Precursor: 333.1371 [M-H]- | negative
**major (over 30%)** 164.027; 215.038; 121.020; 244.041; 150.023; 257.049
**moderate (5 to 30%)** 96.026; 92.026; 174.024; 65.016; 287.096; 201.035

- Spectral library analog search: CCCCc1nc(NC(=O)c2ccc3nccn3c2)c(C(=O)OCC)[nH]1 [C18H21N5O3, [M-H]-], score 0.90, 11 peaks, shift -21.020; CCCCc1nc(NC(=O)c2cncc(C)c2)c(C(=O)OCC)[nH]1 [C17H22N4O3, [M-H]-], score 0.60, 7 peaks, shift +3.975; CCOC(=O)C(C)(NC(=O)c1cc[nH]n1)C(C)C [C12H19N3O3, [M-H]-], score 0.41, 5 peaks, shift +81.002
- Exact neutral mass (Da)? 334.1441
- Predicted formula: C16H19FN4O3
- Can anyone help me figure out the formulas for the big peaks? 257.049 C12H6FN4O2-, 215.038 C10H4FN4O-, 121.020 C6H2FN2-
- Connectivity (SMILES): CCCCc1nc(NC(=O)c2cncc(F)c2)c(C(=O)OCC)[nH]1
- Which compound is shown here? ethyl 2-butyl-4-(5-fluoropyridine-3-amido)-1H-imidazole-5-carboxylate
- Instrument: Bruker timsTOF Pro 2
- CE: 60 eV
- CCS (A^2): 184.5
